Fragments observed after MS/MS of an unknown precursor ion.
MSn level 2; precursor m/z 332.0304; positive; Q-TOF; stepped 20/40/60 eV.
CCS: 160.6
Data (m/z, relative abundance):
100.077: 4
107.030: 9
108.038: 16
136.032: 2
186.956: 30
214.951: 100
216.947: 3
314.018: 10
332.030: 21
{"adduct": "[M+H]+", "formula": "C13H15BrFNO3", "smiles": "Cc1c(Br)ccc(F)c1C(=O)N1CC(O)CC(O)C1"}
